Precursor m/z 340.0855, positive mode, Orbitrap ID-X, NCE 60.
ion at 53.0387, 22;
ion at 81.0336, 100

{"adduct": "[M+H]+", "candidate_formulas": "C12H19Cl2F4NO (+0.7 ppm), C15H17NO6S (+1.7 ppm), C16H19ClNO3P (-2.6 ppm); 43 CHNOPSFCl formulas within 5 ppm", "formula": "C15H17NO6S", "precursor_ion": "C15H18NO6S+", "fragments": "81.0336 C5H5O+, 53.0387 C4H5+", "smiles": "COc1ccc(S(=O)(=O)N(C)Cc2ccco2)c(CC(=O)O)c1"}
